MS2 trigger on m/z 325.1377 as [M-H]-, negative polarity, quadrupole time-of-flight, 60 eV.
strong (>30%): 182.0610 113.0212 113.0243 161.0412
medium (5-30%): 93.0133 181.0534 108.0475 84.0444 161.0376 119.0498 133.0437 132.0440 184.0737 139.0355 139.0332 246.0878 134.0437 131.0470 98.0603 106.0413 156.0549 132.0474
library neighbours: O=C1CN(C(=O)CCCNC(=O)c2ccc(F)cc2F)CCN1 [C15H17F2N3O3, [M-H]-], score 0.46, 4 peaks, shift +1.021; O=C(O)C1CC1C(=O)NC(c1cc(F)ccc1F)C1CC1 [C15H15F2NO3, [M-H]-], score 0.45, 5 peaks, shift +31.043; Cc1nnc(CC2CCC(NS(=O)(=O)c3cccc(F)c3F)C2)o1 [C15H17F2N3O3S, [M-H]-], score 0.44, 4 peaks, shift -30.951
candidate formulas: C16H20F2N2O3 (+2.4 ppm), C10H22N4O8 (+3.7 ppm), C13H27ClN2O3S (+5.8 ppm), C16H23ClF4 (+7.8 ppm); 43 CHNOPSFCl formulas within 10 ppm
formula: C16H20F2N2O3
smiles: NC(=O)CC1(O)CCCN(C(=O)CCc2cccc(F)c2F)C1
name: 2-{1-[3-(2,3-difluorophenyl)propanoyl]-3-hydroxypiperidin-3-yl}acetamide
